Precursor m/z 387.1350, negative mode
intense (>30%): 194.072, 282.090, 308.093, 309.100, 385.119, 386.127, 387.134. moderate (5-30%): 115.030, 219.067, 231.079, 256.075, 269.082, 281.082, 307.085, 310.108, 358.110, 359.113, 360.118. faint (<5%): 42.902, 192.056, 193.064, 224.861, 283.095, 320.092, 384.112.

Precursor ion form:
[M-H]-
Chemical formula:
C24H16N6
Identify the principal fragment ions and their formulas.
310.108 C19H12N5-; 309.100 C19H11N5-; 308.093 C19H10N5-; 194.072 C12H8N3-; 115.030 C7H3N2-
Which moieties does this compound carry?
benzene ring, pyridine, imidazole
Any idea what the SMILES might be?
n1c(-c2ccncc2)[nH]c2cc(-c3ccc4nc(-c5ccncc5)[nH]c4c3)ccc12
Name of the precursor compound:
Ridinilazole
Instrument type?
Orbitrap ID-X
CE:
NCE 75
